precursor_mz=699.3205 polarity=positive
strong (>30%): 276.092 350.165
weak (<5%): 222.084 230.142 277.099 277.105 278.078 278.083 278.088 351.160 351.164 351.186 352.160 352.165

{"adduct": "[2M+H]+", "formula": "C16H23N5O2S", "precursor_ion": "C32H47N10O4S2+", "fragments": "276.092 C12H14N5OS+", "smiles": "CC(C)(C)S(=O)(=O)c1ccc(N2CCC(n3cncn3)CC2)cn1", "instrument": "Bruker timsTOF Pro 2", "collision_energy": "40 eV", "ccs": "246.5"}
